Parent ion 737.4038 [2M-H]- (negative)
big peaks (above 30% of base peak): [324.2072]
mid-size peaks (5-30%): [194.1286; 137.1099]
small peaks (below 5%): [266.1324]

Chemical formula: C21H27N3O3. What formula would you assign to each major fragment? 324.2072 C20H26N3O-; 266.1324 C16H16N3O-; 194.1286 C10H16N3O-; 137.1099 C8H13N2-. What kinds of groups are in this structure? carboxylic acid, amide, benzene ring, piperidine, pyrazole. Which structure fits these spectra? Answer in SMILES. c1cccc(C2(C(=O)O)CCN(C(=O)c3cc(C)n(C(C)(C)C)n3)CC2)c1. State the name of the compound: 1-(1-tert-butyl-5-methyl-1H-pyrazole-3-carbonyl)-4-phenylpiperidine-4-carboxylic acid. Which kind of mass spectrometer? Bruker timsTOF Pro 2. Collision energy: 60 eV. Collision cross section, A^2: 283.2.
